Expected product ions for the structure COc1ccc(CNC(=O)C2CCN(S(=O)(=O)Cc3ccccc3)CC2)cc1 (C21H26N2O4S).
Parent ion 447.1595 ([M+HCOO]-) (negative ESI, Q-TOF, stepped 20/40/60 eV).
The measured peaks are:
m/z (Th),RelativeIntensity,label
401.155,100,C21H25N2O4S-
247.145,29,C14H19N2O2-
170.028,15,C7H8NO2S-
231.113,3,C13H15N2O2-
78.973,3,HNO2S-
155.018,3,C7H7O2S-
120.046,2,C7H6NO-
Ion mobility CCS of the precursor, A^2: 206.8
